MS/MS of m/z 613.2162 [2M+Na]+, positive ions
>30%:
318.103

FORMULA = C14H15F2N3O2
PRECURSOR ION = C28H30F4N6NaO4+
INSTRUMENT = Bruker timsTOF Pro 2
COLLISION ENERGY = 40 eV
CCS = 216.1
